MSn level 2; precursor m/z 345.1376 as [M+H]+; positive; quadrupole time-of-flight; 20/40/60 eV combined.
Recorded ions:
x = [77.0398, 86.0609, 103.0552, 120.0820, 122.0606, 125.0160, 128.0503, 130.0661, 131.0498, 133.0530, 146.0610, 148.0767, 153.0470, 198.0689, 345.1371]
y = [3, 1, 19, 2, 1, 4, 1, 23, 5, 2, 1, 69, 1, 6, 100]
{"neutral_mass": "344.1292", "candidate_formulas": "C25H16N2 (-3.0 ppm), C19H21ClN2O2 (+3.4 ppm), C24H21Cl (-8.3 ppm); 72 CHNOPSFCl formulas within 10 ppm", "formula": "C19H21ClN2O2", "fragments": "198.0689 C10H13ClNO+, 148.0767 C9H10NO+, 131.0498 C9H7O+, 130.0661 C9H8N+, 125.0160 C7H6Cl+, 103.0552 C8H7+", "diagnostic_ions": "125.0160 = chlorobenzyl, 77.0398 = phenyl", "rdbe": "10", "groups": "amide; benzene ring; pyridine; aryl chloride", "smiles": "CC(C)(C(=O)NC1CCCc2[nH]c(=O)ccc21)c1ccccc1Cl"}
